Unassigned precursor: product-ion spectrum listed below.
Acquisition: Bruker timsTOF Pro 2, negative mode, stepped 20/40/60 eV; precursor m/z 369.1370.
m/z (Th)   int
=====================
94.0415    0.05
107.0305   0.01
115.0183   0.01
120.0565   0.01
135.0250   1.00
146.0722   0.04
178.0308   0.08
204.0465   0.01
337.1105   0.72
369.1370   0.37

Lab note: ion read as [M-H]-, so M = 369.1370 + 1.0073 = 370.1443 Da.
Taking C19H19FN4O3 from the 86 candidates at 10 ppm (+0.4 ppm error, RDBE 12).
Product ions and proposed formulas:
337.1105 C18H14FN4O2-, loss of methanol (CH4O)
178.0308 C9H5FNO2-, loss of C10H13N3O
146.0722 C8H8N3-, loss of C11H10FNO3
135.0250 C8H4FO-, loss of C11H14N4O2
94.0415 C4H4N3-, loss of C15H14FNO3
Likely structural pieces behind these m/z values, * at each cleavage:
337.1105 *C1CC(CNC(=O)c2coc3cc(F)ccc23)N(c2ccncn2)C1
178.0308 *NC(=O)c1coc2cc(F)ccc12
146.0722 *C1CC(*)N(c2ccncn2)C1
135.0250 *c1coc2cc(F)ccc12
The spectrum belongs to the C19H19FN4O3 compound COC1CC(CNC(=O)c2coc3cc(F)ccc23)N(c2ccncn2)C1.
